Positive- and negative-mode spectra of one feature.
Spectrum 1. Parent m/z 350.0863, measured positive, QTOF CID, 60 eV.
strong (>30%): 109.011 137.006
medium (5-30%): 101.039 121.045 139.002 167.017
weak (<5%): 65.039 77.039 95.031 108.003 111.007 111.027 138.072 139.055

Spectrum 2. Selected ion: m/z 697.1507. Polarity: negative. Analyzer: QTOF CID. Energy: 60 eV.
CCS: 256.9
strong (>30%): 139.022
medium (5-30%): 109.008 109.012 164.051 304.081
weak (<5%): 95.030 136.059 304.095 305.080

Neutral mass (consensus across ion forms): 349.0790 from 350.0863 as [M+H]+; 349.0790 from 697.1507 as [2M-H]-
1. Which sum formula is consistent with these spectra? C17H16FNO4S
2. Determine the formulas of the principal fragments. from the [2M-H]- precursor, 304.081 C16H15FNO2S-, 139.022 C7H7OS-, 109.012 C6H5S-
3. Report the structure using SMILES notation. CC(NC(=O)c1cc2c(s1)CCOC2)(C(=O)O)c1ccc(F)cc1
